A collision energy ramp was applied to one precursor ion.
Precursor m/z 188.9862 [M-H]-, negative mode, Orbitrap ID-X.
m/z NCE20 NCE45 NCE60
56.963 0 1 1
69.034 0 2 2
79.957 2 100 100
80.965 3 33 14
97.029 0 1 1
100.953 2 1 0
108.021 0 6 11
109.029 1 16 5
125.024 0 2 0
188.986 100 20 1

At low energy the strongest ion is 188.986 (C6H5O5S-), but at high energy 79.957 (O3S-) outgrows it.
Peak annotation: 109.029 C6H5O2-, 108.021 C6H4O2-, 80.965 HO3S-, 79.957 O3S-. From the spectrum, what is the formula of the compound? C6H6O5S. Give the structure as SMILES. O=S(=O)(O)c1cc(O)ccc1O. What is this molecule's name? 2,5-Dihydroxybenzenesulfonic Acid.
